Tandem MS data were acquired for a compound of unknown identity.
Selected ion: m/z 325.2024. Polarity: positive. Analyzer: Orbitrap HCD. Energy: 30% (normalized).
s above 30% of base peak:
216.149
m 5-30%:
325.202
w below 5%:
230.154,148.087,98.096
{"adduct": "[M+H]+", "formula": "C19H24N4O", "smiles": "Cc1cccnc1OCC1CCN(c2ncnc3c2CCC3)CC1"}
